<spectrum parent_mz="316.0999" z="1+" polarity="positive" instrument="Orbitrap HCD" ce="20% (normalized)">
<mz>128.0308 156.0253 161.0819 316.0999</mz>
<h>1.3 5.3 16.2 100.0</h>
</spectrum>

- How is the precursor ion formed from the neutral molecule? [M+H]+
- Exact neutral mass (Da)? 315.0932
- Formulas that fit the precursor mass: C15H11F2N5O (-1.7 ppm), C18H10FN5 (+1.9 ppm), C11H18N5O2PS (+2.4 ppm), C17H15ClFN3 (-3.9 ppm); 24 CHNOPSFCl formulas within 5 ppm
- Neutral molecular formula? C15H11F2N5O
- Assign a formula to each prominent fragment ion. 161.0819 C8H9N4+; 156.0253 C7H4F2NO+
- What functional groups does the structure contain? amide; benzene ring; aryl fluoride
- Structure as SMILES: O=C(Nc1ccc(F)c(F)c1)c1ccc2nnc(C3CC3)n2n1
